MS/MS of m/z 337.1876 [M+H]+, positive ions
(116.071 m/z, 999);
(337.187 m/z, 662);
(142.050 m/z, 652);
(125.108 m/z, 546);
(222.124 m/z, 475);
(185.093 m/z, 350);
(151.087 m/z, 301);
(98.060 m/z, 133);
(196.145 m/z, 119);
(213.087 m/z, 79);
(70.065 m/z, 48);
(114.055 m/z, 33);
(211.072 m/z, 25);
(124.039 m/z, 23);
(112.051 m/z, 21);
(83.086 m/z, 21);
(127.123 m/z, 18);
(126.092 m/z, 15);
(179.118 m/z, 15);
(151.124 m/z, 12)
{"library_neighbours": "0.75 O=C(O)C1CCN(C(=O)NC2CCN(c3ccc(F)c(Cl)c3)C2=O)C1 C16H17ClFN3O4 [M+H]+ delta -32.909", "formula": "C16H24N4O4", "fragments": "222.124 C11H16N3O2+, 185.093 C8H13N2O3+, 142.050 C6H8NO3+, 125.108 C7H13N2+, 116.071 C5H10NO2+", "rdbe": "7", "smiles": "N1(C(=O)NC(C)c2nc(C3CCCCC3)no2)CCC(C(=O)O)C1", "instrument": "Bruker timsTOF Pro 2", "collision_energy": "20 eV", "ccs": "184.9"}
